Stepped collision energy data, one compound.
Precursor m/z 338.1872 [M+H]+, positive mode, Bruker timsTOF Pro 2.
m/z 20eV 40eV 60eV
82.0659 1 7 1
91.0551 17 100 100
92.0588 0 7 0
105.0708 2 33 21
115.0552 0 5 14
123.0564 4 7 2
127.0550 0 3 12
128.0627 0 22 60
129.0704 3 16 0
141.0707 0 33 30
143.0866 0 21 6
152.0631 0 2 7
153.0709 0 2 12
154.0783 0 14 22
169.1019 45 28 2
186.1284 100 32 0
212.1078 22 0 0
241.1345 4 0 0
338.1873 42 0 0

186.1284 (C13H16N+) is most intense at low collision energy but is overtaken by 91.0551 (C7H7+) at high collision energy.
- Key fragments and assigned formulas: 212.1078 C14H14NO+; 186.1284 C13H16N+; 169.1019 C13H13+; 154.0783 C12H10+; 153.0709 C12H9+; 143.0866 C11H11+; 141.0707 C11H9+; 129.0704 C10H9+
- Elemental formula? C20H23N3O2
- SMILES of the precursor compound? CCc1onc(C)c1NC(=O)N1C2C=C(c3ccccc3)CC1CC2
